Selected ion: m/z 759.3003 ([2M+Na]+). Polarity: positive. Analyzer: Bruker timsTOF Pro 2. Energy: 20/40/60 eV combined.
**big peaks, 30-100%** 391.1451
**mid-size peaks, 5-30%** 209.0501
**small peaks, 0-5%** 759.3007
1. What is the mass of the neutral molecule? 368.1548
2. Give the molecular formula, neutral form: C18H22F2N2O4
3. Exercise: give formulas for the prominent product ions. 209.0501 C8H8F2N2NaO+
4. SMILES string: N(C(=O)CC1(C(=O)O)CCCCCC1)c1cc(NC(C)=O)c(F)cc1F
